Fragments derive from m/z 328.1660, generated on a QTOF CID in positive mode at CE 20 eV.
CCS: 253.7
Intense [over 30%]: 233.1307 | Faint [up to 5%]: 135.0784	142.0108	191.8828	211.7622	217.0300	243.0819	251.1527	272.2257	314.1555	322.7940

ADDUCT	[M+H]+
FORMULA	C18H21N3O3
SMILES	COC1CC(COc2cccnc2)N(C(=O)c2ccc(C)nc2)C1
NAME	5-[(2S,4R)-4-methoxy-2-[(pyridin-3-yloxy)methyl]pyrrolidine-1-carbonyl]-2-methylpyridine
